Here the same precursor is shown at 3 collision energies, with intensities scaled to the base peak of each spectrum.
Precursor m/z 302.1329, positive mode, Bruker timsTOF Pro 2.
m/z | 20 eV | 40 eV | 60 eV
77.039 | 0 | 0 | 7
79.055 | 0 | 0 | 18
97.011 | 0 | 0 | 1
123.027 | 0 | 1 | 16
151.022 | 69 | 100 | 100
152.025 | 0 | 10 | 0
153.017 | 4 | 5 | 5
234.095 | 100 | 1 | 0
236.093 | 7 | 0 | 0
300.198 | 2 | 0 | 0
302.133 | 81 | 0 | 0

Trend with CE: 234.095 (C13H16NOS+) dominant early, 151.022 (C8H7OS+) dominant late.
Q: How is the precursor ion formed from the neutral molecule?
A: [M+H]+
Q: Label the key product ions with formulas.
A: 234.095 C13H16NOS+, 151.022 C8H7OS+, 123.027 C7H7S+
Q: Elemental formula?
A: C16H19N3OS
Q: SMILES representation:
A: O=C(c1cc2c(s1)CCC2)N1CCCC(n2ccnc2)C1
Q: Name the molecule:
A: 1-{4H,5H,6H-cyclopenta[b]thiophene-2-carbonyl}-3-(1H-imidazol-1-yl)piperidine
